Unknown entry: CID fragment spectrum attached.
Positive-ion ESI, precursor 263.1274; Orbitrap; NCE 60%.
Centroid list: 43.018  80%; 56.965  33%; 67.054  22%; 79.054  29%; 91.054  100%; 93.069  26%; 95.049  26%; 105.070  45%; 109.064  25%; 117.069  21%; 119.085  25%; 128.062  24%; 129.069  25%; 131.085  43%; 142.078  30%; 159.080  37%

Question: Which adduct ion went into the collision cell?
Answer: [M+H-H2O]+
Question: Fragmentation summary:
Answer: 159.080 C11H11O+; 142.078 C11H10+; 131.085 C10H11+; 105.070 C8H9+; 43.018 C2H3O+
Question: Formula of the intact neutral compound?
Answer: C15H20O5
Question: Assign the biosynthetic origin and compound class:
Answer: Terpenoids / Sesquiterpenoids / Arteminisin
Question: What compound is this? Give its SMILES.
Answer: C=C1C(=O)OC2OC3(C)CCC4C(C)CCC1C24OO3
Question: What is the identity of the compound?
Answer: Artemisitene
